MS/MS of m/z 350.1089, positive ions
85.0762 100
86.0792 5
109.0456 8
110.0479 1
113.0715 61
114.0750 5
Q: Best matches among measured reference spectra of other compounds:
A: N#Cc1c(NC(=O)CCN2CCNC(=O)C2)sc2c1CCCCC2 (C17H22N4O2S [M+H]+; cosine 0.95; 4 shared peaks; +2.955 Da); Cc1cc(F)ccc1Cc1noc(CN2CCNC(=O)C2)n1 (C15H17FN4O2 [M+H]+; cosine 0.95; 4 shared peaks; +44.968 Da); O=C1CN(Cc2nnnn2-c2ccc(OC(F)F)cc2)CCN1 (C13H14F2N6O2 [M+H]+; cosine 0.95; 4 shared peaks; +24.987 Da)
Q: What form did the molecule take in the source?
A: [M+H]+
Q: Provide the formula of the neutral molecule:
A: C15H16FN5O2S
Q: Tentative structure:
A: O=C1CN(Cc2nnc(C(=O)NCc3ccc(F)cc3)s2)CCN1
Q: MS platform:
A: Bruker timsTOF Pro 2
Q: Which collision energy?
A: 40 eV
Q: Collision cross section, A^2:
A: 193.6
